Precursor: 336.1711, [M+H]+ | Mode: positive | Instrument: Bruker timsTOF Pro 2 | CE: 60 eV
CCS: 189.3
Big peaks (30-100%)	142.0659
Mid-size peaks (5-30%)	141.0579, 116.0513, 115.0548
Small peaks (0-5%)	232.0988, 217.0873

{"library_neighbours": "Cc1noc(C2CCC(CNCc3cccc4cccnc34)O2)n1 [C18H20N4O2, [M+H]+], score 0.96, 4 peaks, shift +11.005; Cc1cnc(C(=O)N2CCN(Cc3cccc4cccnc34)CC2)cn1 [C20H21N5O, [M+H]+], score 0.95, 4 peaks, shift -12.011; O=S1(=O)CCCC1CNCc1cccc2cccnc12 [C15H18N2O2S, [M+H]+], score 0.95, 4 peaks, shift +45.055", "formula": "C20H21N3O2", "smiles": "CC(CO)NC(=O)c1ccc(NCc2cccc3cccnc23)cc1"}
